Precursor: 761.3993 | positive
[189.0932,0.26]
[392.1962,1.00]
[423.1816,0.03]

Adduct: [2M+Na]+
Neutral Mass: 369.2052
Formula: C21H27N3O3
Rdbe: 10
Smiles: Cn1cc(C(=O)NC(c2ccc3c(c2)OCCO3)C2CC2)c(C(C)(C)C)n1
Instrument: Bruker timsTOF Pro 2
Collision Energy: 60 eV
Ccs: 264.0
